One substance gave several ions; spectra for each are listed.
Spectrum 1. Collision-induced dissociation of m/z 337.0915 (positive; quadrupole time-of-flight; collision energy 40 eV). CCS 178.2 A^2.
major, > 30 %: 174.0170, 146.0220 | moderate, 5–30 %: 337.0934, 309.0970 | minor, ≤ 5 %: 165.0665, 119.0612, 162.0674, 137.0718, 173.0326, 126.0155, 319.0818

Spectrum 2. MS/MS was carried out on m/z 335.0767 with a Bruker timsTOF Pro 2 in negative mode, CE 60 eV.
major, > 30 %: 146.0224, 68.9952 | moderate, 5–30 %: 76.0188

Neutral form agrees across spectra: 336.0842 from 337.0915 as [M+H]+; 336.0840 from 335.0767 as [M-H]-.
Determine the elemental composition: C15H11F3N4O2
For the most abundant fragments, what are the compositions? from the [M-H]- precursor, 146.0224 C6H3F3N-, 76.0188 C5H2N-, 68.9952 CF3-
Exam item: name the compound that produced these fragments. N-[3-(furan-2-yl)-1-methyl-1H-pyrazol-5-yl]-6-(trifluoromethyl)pyridine-3-carboxamide
Assigned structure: Cn1nc(-c2ccco2)cc1NC(=O)c1ccc(C(F)(F)F)nc1
